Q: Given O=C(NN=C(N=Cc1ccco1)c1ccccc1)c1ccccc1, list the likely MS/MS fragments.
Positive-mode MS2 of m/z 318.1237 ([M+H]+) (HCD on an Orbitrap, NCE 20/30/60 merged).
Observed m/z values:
DOMINANT (>30%): [96.044 104.049 105.033]
INTERMEDIATE (5-30%): [94.028 95.049 197.071 215.082 223.087 250.098 318.124]
MINOR (<5%): [53.039 69.034 77.039 180.081]
